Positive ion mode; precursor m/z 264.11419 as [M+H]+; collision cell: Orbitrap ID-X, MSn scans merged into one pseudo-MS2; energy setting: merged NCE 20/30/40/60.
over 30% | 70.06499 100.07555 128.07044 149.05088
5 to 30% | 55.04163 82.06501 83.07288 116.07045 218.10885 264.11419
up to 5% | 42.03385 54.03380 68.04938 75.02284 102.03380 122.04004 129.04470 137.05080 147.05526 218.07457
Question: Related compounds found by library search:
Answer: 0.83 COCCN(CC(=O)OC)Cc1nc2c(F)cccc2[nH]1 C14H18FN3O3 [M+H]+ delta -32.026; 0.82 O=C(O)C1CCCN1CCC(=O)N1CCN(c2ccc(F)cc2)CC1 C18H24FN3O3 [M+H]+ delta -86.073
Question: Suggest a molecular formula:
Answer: C13H14FN3O2
Question: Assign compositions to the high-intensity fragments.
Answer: 218.10885 C12H13FN3+, 149.05088 C8H6FN2+, 128.07044 C6H10NO2+, 116.07045 C5H10NO2+, 100.07555 C5H10NO+, 83.07288 C5H9N+, 70.06499 C4H8N+, 55.04163 C3H5N+
Question: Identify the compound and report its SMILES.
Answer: c12nc(CN3CCCC3C(=O)O)[nH]c1cccc2F
